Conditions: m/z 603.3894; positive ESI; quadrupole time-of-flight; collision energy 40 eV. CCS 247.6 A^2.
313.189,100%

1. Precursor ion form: [2M+Na]+
2. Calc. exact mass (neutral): 290.1994
3. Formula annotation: C17H26N2O2
